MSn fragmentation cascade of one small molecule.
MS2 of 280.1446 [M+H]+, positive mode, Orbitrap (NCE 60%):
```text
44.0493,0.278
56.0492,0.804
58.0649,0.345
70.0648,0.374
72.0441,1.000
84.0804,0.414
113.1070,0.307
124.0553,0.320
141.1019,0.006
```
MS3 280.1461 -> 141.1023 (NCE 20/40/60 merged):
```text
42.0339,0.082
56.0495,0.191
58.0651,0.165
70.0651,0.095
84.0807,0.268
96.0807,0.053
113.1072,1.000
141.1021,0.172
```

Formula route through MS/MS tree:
C14H19FN3O2+ -(C7H6FNO)-> C7H13N2O+
Top-ranked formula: C14H18FN3O2
Canonical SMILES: CCC1C(=O)NCCN1CC(=O)Nc1cccc(F)c1
